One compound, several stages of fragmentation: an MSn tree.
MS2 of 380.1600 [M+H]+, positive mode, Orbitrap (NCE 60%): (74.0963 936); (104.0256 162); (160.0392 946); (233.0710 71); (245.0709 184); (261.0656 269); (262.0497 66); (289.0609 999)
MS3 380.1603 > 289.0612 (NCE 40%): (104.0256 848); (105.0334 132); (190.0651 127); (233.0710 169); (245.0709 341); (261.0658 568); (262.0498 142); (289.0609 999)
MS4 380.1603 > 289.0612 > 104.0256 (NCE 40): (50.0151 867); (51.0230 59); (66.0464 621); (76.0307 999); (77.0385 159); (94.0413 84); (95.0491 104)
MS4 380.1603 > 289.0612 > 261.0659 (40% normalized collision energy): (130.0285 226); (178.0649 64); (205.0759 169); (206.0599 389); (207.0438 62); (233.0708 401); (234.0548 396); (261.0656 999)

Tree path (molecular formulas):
C21H22N3O4+ -(C4H13NO)-> C17H9N2O3+ -(C10H5N2O2)-> C7H4O+
C21H22N3O4+ -(C4H13NO)-> C17H9N2O3+ -(CO)-> C16H9N2O2+
Give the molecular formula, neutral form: C21H21N3O4. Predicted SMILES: CCN(CC)C(=O)c1ccccc1NC(=O)CN1C(=O)c2ccccc2C1=O.
